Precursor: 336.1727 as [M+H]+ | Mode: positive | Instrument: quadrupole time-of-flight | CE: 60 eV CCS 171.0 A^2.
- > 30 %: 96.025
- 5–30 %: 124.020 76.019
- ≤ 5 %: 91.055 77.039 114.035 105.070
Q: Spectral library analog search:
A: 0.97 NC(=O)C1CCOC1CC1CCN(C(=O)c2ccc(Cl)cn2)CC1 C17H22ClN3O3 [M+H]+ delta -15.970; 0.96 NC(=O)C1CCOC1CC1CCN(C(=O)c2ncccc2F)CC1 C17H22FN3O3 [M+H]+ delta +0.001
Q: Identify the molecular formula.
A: C17H22FN3O3
Q: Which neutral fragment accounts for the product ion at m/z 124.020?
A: C11H20N2O2
Q: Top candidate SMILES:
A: NC(=O)C1CCOC1CC1CCN(C(=O)c2ccc(F)cn2)CC1
